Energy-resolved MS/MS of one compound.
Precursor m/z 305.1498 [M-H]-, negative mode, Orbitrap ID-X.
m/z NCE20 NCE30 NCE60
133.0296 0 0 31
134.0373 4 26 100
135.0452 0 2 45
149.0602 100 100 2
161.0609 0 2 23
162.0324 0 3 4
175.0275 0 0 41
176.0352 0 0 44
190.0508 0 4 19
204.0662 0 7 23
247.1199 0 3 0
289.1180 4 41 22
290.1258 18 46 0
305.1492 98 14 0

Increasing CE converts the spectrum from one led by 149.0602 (C9H9O2-) to one led by 134.0373 (C8H6O2-).
1. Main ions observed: 290.1258 C15H18N2O4-, 289.1180 C15H17N2O4-, 204.0662 C11H10NO3-, 190.0508 C10H8NO3-, 176.0352 C9H6NO3-, 175.0275 C9H5NO3-, 161.0609 C10H9O2-, 149.0602 C9H9O2-
2. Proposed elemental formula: C16H22N2O4
3. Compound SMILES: c1c(C=CC(=O)NCCCCNC(C)=O)ccc(O)c1OC
